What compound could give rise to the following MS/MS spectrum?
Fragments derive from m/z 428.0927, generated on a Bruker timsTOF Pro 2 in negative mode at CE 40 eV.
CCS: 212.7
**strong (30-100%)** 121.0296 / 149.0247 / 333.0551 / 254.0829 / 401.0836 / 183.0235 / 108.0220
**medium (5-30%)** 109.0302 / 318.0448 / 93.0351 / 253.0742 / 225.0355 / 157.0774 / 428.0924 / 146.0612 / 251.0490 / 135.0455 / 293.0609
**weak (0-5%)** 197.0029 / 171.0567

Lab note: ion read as [M-H]-, so M = 428.0927 + 1.0073 = 429.1000 Da.
10 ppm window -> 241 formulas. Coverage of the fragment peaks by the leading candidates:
C13H19N9O4S2 -0.4 ppm, 100%
C18H13F2N7O4 +0.6 ppm, 100%
C20H19N3O6S +1.2 ppm, 100%
C23H16ClN5O2 +1.7 ppm, 100%
The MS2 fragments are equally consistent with C20H19N3O6S and with C13H19N9O4S2; C20H19N3O6S is the formula (+1.2 ppm, RDBE 13).
Breaking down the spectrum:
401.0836 C19H17N2O6S-, loss of hydrogen cyanide (CHN)
333.0551 C15H13N2O5S-, loss of C5H5NO
254.0829 C15H12NO3-, loss of C5H6N2O3S
149.0247 C8H5O3-, loss of C12H13N3O3S
121.0296 C7H5O2-, loss of C13H13N3O4S
Record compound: N-{4-[(3,4-dimethyl-1,2-oxazol-5-yl)sulfamoyl]phenyl}-2,3-dihydro-1,4-benzodioxine-2-carboxamide [C20H19N3O6S] Cc1noc(NS(=O)(=O)c2ccc(NC(=O)C3COc4ccccc4O3)cc2)c1C
